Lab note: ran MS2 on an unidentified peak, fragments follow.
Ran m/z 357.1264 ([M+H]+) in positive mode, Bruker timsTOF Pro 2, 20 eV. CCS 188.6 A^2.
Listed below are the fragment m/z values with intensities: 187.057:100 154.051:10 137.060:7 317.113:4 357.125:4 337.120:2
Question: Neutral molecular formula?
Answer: C16H18F2N2O5
Question: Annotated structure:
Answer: COc1cc(CNC(=O)CCN2C(=O)CCC2=O)ccc1OC(F)F
